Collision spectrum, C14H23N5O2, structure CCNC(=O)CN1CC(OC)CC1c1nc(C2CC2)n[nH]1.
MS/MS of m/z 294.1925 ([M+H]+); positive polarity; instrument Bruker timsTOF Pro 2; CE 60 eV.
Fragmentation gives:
masses: [78.035,80.051,84.045,86.061,110.071,112.077,120.056,132.056,133.077,136.087,153.103,160.087]
heights: [0.21,1.00,0.07,0.06,0.07,0.05,0.08,0.05,0.05,0.15,0.07,0.10]
label: ["C5H4N+","C5H6N+","C4H6NO+","C4H8NO+","C5H8N3+","C6H10NO+","C6H6N3+","C7H6N3+","C8H9N2+","C7H10N3+","C8H13N2O+","C9H10N3+"]
CCS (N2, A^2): 173.0
